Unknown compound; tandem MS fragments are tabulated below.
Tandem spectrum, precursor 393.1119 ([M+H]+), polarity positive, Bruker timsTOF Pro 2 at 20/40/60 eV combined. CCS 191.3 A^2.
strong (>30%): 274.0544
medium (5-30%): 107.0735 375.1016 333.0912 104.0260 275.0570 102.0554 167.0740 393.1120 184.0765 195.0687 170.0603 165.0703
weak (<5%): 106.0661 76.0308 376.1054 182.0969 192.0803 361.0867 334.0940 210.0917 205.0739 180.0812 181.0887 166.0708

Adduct [M+H]+ -> M = 393.1119 - 1.0073 = 392.1046 Da
Even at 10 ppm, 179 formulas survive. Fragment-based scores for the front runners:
C11H20N8O4S2 -0.7 ppm, 95%
C18H20N2O6S +1.1 ppm, 98%
C21H17ClN4O2 +1.6 ppm, 97%
C20H17N4O3P +2.0 ppm, 97%
Tie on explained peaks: C18H20N2O6S vs C21H17ClN4O2. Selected C18H20N2O6S at +1.1 ppm, RDBE 10.
Taking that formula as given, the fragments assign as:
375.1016 C18H19N2O5S+, loss of water (H2O)
333.0912 C16H17N2O4S+, loss of C2H4O2
274.0544 C14H12NO3S+, loss of C4H9NO3
170.0603 C11H8NO+, loss of C7H13NO5S
107.0735 C7H9N+, loss of C11H12NO6S
104.0260 C7H4O+, loss of C11H17N2O5S
102.0554 C4H8NO2+, loss of C14H13NO4S
It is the C18H20N2O6S compound drawn as COC(=O)C(CO)NC(=O)c1cccc(S(=O)(=O)Nc2cccc(C)c2)c1.
